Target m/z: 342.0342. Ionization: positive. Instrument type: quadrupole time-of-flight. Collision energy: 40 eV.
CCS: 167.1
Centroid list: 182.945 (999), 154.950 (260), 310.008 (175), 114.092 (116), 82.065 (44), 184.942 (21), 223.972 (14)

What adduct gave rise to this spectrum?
[M+H]+
Monoisotopic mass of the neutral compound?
341.0263
Observed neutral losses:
CH4O (methanol) to 310.008
What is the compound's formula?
C14H16BrNO4
What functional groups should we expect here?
carboxylic acid, amide, methoxy, benzene ring, pyrrolidine, aryl bromide
Give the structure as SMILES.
COCC1(C(=O)O)CCCN1C(=O)c1cccc(Br)c1
